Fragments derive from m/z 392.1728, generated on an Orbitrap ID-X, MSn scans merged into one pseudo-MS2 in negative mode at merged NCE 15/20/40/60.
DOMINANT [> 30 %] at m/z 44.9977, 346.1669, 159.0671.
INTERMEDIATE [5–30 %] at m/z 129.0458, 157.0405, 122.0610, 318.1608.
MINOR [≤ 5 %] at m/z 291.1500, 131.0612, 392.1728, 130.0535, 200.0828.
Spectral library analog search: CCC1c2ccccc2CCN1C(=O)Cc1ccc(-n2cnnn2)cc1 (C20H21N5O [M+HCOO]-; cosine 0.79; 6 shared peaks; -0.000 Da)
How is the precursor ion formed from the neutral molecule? [M+HCOO]-
Formulas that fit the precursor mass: C20H21N5O (0.0 ppm), C14H26ClF4N3 (-1.6 ppm), C15H21F4N5 (+3.7 ppm), C9H24ClF2N9O (-4.2 ppm), C18H26N3O2P (-4.8 ppm); 21 CHNOPSFCl formulas within 5 ppm
Formula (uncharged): C20H21N5O
Functional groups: amide, benzene ring
Q: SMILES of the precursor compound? CC1(c2ccccc2)CC(NC(=O)Cc2ccc(-n3cnnn3)cc2)C1
